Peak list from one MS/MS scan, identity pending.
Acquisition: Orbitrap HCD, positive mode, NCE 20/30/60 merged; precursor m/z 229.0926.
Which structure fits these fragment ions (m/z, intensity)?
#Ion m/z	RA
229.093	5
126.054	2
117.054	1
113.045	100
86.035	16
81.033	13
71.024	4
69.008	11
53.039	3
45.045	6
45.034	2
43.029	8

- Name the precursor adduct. [M+H]+
- Anyone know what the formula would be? C8H12N4O4
- Structural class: Organoheterocyclic compounds > Triazines > Triazinones
- Which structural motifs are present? alcohol, aniline nitrogen
- Elucidated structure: c1(=O)nc(N)ncn1C1CC(O)C(CO)O1
- Title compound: Decitabine
